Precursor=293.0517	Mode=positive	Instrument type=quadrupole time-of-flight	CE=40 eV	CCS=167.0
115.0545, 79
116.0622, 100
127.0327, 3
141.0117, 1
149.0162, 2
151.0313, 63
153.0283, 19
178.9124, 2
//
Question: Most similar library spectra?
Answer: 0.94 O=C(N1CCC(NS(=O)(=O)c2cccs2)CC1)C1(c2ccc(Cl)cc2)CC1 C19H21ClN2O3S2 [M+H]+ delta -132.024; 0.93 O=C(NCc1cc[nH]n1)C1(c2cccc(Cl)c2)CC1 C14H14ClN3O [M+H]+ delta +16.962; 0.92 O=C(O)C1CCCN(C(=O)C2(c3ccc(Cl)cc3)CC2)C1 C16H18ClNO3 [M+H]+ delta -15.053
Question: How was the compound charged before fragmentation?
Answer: [M+H]+
Question: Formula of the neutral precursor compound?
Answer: C14H13ClN2OS
Question: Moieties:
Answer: amide; benzene ring; thiazole; aryl chloride
Question: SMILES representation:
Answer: Cc1csc(NC(=O)C2(c3ccc(Cl)cc3)CC2)n1
